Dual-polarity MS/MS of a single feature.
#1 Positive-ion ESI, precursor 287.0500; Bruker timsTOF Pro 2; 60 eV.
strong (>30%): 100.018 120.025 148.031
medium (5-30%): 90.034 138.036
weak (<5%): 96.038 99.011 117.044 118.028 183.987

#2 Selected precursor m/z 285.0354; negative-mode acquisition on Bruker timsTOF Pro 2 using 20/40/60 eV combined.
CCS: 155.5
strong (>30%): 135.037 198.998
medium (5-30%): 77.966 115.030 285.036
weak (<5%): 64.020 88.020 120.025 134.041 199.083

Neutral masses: 286.0427 from 287.0500 as [M+H]+, 286.0427 from 285.0354 as [M-H]-.
{"formula": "C11H11FN2O4S", "fragments": "from the [M+H]+ precursor, 183.987 C7H3FNO2S+; 120.025 C7H3FN+; 100.018 C7H2N+", "smiles": "c1ccc(F)c(C#N)c1S(=O)(=O)NC(C)CC(=O)O", "name": "(3R)-3-(2-cyano-3-fluorobenzenesulfonamido)butanoic acid"}
